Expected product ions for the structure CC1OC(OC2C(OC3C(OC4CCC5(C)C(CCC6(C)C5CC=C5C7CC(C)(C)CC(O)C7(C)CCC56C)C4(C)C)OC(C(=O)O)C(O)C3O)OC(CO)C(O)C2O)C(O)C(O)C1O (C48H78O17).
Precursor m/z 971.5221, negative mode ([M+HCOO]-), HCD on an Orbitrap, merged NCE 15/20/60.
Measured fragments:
59.0134:527 71.0135:999 73.0290:400 75.0084:371 83.0136:214 85.0291:681 87.0087:218 99.0083:477 101.0240:317 113.0241:281
